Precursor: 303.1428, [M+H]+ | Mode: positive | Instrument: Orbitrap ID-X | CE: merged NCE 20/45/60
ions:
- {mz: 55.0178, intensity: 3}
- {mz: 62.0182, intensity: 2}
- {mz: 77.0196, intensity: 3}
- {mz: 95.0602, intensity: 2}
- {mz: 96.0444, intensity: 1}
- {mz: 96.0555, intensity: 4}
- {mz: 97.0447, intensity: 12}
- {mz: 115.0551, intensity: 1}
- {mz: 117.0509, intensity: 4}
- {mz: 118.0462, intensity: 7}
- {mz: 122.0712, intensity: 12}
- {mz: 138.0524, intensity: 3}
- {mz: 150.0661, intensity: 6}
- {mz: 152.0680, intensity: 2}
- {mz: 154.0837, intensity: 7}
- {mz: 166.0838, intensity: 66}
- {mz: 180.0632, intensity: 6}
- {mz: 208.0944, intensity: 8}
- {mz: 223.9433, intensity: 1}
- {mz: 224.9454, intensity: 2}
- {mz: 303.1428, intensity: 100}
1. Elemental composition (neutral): C13H17F3N4O
2. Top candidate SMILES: O=C(C1CCc2nncn2C1)N1CCC(C(F)(F)F)CC1
